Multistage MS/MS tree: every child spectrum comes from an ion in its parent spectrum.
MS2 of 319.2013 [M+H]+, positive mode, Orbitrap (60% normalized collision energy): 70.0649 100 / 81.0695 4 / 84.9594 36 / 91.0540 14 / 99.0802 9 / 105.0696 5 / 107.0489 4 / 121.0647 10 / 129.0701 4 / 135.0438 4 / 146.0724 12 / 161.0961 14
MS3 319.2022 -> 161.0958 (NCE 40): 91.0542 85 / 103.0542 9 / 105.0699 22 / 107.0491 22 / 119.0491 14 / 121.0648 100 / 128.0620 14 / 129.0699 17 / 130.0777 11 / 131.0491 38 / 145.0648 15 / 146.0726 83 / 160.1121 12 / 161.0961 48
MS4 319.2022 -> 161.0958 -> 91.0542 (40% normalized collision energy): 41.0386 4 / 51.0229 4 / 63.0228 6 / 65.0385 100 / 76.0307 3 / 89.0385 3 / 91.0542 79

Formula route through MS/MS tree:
C18H27N2O3+ -(C7H14N2O2)-> C11H13O+ -(C4H6O)-> C7H7+
Which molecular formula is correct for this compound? C18H26N2O3. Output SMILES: COc1ccc(C2CCCN2C(=O)NCC2CCOCC2)cc1.
